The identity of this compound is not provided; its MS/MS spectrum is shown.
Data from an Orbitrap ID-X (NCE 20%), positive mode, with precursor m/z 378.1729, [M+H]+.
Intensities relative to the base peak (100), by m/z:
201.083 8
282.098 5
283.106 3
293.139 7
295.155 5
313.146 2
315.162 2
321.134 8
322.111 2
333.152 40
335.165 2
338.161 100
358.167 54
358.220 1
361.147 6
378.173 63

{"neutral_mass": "377.1663", "precursor_ion": "C18H22F2N5O2+", "fragments": "361.147 C18H19F2N4O2+, 358.167 C18H21FN5O2+, 338.161 C18H20N5O2+, 333.152 C17H19F2N4O+, 321.134 C18H17N4O2+, 293.139 C17H17N4O+, 282.098 C14H12N5O2+, 201.083 C9H11F2N2O+", "neutral_losses": "H3N (ammonia) to 361.147, FH (hydrogen fluoride) to 358.167, CH3NO (formamide (or NH3 + CO)) to 333.152", "formula": "C18H21F2N5O2", "rdbe": "10", "groups": "amide; urea; benzene ring; pyrazole", "smiles": "CC(C)Cn1ncc(C(=O)Nc2ccc3c(c2)CCN3C(N)=O)c1C(F)F"}
